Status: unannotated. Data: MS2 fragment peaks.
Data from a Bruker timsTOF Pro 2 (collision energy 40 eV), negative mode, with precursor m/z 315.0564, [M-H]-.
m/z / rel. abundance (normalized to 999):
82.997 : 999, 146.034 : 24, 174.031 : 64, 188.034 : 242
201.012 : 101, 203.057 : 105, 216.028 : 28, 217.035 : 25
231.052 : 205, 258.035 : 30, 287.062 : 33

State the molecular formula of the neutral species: C14H12N4O3S. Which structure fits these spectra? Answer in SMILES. Cn1c(=O)c2cc(NC(=O)c3cccs3)cnc2n(C)c1=O. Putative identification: N-{1,3-dimethyl-2,4-dioxo-1H,2H,3H,4H-pyrido[2,3-d]pyrimidin-6-yl}thiophene-2-carboxamide.
